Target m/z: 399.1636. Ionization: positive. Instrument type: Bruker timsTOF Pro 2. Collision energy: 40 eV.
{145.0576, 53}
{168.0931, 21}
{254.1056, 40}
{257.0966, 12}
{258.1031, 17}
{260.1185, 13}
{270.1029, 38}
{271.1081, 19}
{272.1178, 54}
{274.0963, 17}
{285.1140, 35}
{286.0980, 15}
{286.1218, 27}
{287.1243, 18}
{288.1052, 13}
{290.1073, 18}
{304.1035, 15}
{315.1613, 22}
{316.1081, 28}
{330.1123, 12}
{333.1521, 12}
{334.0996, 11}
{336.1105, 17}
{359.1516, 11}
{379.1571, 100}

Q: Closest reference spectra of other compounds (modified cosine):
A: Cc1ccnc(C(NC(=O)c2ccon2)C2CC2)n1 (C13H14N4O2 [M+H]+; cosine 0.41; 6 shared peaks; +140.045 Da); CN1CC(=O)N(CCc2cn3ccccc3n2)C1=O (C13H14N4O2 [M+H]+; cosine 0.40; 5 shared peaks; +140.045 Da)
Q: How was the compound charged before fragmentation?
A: [M+H]+
Q: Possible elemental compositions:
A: C16H32ClN2O3PS (+0.9 ppm), C21H20F2N4O2 (+2.2 ppm), C15H31ClN4O2S2 (-3.4 ppm), C16H20F6N4O (+5.5 ppm), C13H27ClF4N4OS (+8.3 ppm); 132 CHNOPSFCl formulas within 10 ppm
Q: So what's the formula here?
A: C21H20F2N4O2
Q: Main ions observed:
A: 379.1571 C21H20FN4O2+; 316.1081 C19H14N3O2+; 290.1073 C18H13FN3+; 286.0980 C18H12N3O+; 285.1140 C18H13N4+; 274.0963 C17H12N3O+; 260.1185 C17H14N3+; 258.1031 C17H12N3+
Q: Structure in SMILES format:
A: CCN1CC(=Cc2cn(C)nc2C(F)F)c2nc3ccccc3c(C(=O)O)c2C1
